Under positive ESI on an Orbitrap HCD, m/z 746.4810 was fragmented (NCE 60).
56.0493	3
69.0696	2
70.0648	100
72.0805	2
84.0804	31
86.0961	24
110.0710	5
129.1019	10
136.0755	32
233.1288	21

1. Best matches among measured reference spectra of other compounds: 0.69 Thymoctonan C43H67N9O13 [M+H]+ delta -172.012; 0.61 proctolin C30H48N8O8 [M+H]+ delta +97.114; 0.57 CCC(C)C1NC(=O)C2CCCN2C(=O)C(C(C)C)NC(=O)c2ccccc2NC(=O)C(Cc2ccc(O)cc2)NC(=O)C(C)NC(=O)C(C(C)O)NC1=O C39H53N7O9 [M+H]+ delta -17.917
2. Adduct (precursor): [M+H]+
3. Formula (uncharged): C38H63N7O8
4. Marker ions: 136.0755 = tyrosine immonium; 86.0961 = leucine/isoleucine immonium; 72.0805 = valine immonium; 70.0648 = pyrrolinium (proline/pyrrolidine immonium)
5. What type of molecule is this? Organic acids and derivatives > Carboxylic acids and derivatives > Amino acids, peptides, and analogues
6. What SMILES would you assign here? CCC(C)C(NC(=O)C(Cc1ccc(O)cc1)NC(=O)C1CCCN1C(=O)C(NC(=O)C(N)CCCCN)C(C)CC)C(=O)NC(CC(C)C)C(=O)O
7. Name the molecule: Neuromedin N
